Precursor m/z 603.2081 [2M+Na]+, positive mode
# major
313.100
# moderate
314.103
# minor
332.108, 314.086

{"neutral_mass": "290.1089", "formula": "C15H18N2O2S", "instrument": "Bruker timsTOF Pro 2", "collision_energy": "20 eV"}
